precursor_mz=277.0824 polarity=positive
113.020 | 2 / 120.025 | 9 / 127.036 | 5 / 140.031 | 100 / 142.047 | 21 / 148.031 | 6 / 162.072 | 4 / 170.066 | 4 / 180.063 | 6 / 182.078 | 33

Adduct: [M+H]+
Candidate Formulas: C7H18Cl2N4O3 (-1.7 ppm), C11H14F2N2O2S (+2.6 ppm), C10H16ClF3O3 (+4.0 ppm), C16H17ClS (+4.3 ppm); 39 CHNOPSFCl formulas within 10 ppm
Formula: C11H14F2N2O2S
Smiles: O=S(C)(=O)NC1CCN(c2c(F)cccc2F)C1
Instrument: Bruker timsTOF Pro 2
Collision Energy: 40 eV
Ccs: 151.9
